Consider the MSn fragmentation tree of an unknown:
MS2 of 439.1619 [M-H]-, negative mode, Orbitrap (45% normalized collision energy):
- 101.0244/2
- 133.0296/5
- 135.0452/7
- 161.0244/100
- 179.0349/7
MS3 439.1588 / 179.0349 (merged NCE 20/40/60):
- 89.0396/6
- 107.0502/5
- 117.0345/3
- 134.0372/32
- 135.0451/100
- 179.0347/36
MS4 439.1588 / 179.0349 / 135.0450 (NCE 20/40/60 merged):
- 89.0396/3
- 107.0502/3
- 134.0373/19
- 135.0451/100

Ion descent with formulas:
C21H27O10-, minus C12H20O6 gives C9H7O4-, minus CO2 gives C8H7O2-
formula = C21H28O10
np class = Shikimates and Phenylpropanoids > Phenylpropanoids (C6-C3) > Cinnamic acids and derivatives
name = Grandidentoside
smiles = O=C(C=Cc1ccc(O)c(O)c1)OC1C(OC2CCCCC2O)OC(CO)C(O)C1O
reported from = Populus grandidentata
